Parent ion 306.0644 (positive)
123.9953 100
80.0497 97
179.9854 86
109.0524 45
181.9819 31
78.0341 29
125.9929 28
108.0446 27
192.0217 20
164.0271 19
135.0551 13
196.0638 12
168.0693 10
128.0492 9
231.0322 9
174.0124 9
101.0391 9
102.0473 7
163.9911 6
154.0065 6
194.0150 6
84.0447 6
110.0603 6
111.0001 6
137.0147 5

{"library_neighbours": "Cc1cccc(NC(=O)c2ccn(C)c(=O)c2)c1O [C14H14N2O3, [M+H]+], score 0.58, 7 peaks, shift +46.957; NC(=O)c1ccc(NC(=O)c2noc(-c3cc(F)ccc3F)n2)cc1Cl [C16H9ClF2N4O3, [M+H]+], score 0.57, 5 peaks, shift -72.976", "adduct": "[M+H]+", "candidate_formulas": "C14H12ClN3O3 (+1.3 ppm), C10H16ClF3NO2P (+3.9 ppm), C9H21Cl2N3S2 (+5.7 ppm), C14H15Cl2F2N (+7.1 ppm); 62 CHNOPSFCl formulas within 10 ppm", "formula": "C14H12ClN3O3", "precursor_ion": "C14H13ClN3O3+", "fragments": "179.9854 C8H3ClNO2+; 123.9953 C6H3ClN+; 108.0446 C6H6NO+; 80.0497 C5H6N+; 78.0341 C5H4N+", "smiles": "Cn1ccc(C(=O)Nc2cc(Cl)ccc2C(N)=O)cc1=O", "instrument": "Bruker timsTOF Pro 2", "collision_energy": "60 eV", "ccs": "170.7"}
